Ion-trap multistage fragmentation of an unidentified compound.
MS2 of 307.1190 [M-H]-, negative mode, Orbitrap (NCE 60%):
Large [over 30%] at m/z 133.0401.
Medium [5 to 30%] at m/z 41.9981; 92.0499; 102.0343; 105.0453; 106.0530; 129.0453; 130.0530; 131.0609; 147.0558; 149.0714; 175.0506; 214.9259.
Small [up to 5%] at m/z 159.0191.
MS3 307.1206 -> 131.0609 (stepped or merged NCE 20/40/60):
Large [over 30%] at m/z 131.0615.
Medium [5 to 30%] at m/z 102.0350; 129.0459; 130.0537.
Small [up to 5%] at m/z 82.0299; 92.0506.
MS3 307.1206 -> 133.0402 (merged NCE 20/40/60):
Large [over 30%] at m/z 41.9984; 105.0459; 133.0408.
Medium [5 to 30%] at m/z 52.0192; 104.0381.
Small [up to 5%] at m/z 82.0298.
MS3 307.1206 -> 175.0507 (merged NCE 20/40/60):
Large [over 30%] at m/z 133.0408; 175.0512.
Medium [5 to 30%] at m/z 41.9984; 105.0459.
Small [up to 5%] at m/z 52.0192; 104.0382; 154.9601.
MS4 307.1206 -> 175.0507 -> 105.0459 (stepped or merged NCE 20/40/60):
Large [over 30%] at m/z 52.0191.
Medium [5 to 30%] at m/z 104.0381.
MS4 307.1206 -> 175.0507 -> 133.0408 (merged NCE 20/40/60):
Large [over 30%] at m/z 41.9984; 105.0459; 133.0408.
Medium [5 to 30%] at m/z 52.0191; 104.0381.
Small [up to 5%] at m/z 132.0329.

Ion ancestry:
C17H15N4O2- -(C9H8N2O2)-> C8H7N2-
C17H15N4O2- -(C10H10N2O)-> C7H5N2O-
C17H15N4O2- -(C8H8N2)-> C9H7N2O2- -(C3H2O2)-> C6H5N2-
C17H15N4O2- -(C8H8N2)-> C9H7N2O2- -(C2H2O)-> C7H5N2O-
Q: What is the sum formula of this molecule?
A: C17H16N4O2
Q: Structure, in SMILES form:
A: CC(=O)Nc1ccc(NC(=O)c2cccc3ncn(C)c23)cc1
